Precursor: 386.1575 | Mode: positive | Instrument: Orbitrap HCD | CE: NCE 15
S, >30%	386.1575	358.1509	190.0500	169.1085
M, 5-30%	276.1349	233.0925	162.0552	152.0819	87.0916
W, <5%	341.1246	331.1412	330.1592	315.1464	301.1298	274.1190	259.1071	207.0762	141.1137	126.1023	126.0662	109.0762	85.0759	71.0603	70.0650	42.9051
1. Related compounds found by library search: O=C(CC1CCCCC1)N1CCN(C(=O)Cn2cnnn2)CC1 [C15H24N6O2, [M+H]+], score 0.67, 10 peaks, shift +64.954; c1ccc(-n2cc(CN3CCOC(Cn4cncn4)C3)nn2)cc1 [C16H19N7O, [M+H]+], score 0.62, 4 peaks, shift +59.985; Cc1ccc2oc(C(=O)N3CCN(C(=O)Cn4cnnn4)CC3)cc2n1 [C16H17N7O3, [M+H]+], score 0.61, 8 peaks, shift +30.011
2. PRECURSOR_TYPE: [M+H]+
3. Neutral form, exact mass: 385.1499
4. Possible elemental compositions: C17H19N7O4 (+1.0 ppm), C20H18F3N5 (-3.1 ppm), C10H21F6N7S (+4.9 ppm); 50 CHNOPSFCl formulas within 5 ppm
5. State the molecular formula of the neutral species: C17H19N7O4
6. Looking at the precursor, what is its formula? C17H20N7O4+
7. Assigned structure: Cc1oc(-c2ccco2)nc1CC(=O)N1CCN(C(=O)Cn2cnnn2)CC1
